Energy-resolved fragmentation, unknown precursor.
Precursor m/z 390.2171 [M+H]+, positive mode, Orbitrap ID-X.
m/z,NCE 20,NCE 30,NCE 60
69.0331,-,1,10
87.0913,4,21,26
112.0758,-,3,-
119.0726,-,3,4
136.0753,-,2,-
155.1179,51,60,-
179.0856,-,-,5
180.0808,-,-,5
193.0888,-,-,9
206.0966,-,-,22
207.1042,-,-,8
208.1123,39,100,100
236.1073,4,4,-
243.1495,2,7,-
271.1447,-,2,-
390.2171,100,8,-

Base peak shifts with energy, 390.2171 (C24H28N3O2+) first, then 208.1123 (C15H14N+) at the top of the ramp.
MS2 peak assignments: 208.1123 C15H14N+; 206.0966 C15H12N+; 155.1179 C8H15N2O+; 87.0913 C4H11N2+. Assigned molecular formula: C24H27N3O2. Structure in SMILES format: c1(C(C(=O)N2CCN(C(=O)C3CC3)CC2)N2CCc3ccccc32)ccccc1.
